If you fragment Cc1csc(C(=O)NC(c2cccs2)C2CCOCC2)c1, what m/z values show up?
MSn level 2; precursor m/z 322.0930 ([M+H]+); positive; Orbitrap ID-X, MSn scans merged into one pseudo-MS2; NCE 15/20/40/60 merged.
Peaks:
mz,intensity
53.0385,101
55.0541,113
65.0384,199
83.0489,601
91.0541,999
97.0105,604
99.0261,199
103.0541,129
122.0183,101
125.0053,221
129.0697,91
135.0261,964
137.0418,746
142.0320,195
163.0575,564
181.0681,693
